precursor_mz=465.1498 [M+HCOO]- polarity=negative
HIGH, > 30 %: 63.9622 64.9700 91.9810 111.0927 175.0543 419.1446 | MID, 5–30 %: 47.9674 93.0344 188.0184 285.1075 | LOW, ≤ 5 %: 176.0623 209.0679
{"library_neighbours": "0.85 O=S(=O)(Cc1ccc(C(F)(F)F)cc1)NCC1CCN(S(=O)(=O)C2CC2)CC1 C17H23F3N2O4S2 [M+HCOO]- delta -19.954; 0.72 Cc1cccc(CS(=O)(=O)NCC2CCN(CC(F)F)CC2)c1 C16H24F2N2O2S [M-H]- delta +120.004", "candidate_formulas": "C21H25FN2O4S (-0.7 ppm), C13H29FN4O6S2 (+0.8 ppm), C16H32Cl2FN2O3P (+1.0 ppm), C14H22F2N8O3S (+2.9 ppm); 95 CHNOPSFCl formulas within 5 ppm", "formula": "C21H25FN2O4S", "neutral_losses": "CH2O2 (formic acid from the adduct) to 419.1446", "smiles": "O=C(COc1ccccc1)N1CCC(CNS(=O)(=O)Cc2cccc(F)c2)CC1", "instrument": "Orbitrap ID-X, MSn scans merged into one pseudo-MS2", "collision_energy": "merged NCE 15/20/40/60"}
